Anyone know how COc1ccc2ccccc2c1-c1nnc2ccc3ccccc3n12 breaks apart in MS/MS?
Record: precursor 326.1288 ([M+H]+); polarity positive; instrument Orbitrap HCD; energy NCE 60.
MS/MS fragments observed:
strong (>30%): 116.0491 143.0600 294.1027 [C20H12N3+] 310.0976 [C20H12N3O+]
medium (5-30%): 134.0596 142.0523 144.0552 311.1054 [C20H13N3O+]
weak (<5%): 183.0677 283.1099 326.1288 [C21H16N3O+]
